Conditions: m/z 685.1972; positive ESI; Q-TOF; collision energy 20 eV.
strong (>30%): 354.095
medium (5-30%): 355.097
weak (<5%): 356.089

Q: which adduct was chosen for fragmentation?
[2M+Na]+
Write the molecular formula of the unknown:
C15H19F2NO3S
